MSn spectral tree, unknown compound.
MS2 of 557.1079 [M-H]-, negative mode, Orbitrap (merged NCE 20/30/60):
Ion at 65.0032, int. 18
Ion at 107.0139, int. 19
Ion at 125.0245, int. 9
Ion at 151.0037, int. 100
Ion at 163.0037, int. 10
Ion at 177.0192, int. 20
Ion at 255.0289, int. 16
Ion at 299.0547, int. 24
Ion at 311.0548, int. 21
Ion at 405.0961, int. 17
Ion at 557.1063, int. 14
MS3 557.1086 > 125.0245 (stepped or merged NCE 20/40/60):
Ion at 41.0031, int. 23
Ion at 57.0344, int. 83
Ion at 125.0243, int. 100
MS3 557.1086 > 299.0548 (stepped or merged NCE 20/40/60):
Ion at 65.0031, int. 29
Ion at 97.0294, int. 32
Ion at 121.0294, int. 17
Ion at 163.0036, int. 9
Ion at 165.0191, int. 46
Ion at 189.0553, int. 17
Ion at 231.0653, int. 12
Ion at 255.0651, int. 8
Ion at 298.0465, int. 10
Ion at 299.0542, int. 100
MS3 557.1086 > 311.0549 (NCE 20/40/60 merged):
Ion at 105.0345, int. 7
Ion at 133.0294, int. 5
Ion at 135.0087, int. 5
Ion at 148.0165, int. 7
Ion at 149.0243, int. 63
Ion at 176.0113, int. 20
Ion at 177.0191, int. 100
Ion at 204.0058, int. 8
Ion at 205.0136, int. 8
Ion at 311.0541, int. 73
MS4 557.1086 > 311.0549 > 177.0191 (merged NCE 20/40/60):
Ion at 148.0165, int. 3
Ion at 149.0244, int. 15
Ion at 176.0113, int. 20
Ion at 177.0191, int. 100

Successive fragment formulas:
C30H21O11- -(C24H16O8)-> C6H5O3-
C30H21O11- -(C14H10O5)-> C16H11O6-
C30H21O11- -(C13H10O5)-> C17H11O6- -(C8H6O2)-> C9H5O4-
Top-ranked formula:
C30H22O11
Inferred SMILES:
C1c2c(O)cc3c(c2OC(c2ccc(O)cc2)C1O)C1(Oc2cc(O)cc(O)c2C1=O)C(O)(c1ccc(O)cc1)O3
